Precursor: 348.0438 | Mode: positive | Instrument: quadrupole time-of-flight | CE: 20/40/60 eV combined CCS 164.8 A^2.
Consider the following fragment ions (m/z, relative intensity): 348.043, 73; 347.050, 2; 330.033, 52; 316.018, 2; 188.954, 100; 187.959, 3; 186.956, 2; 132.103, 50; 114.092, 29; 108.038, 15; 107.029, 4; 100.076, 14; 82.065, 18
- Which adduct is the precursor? [M+H]+
- MolecularFormula: C14H14BrN5O
- Can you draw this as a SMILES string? C#CC(C)(CC)NC(=O)c1ccc(-n2cc(Br)cn2)nn1
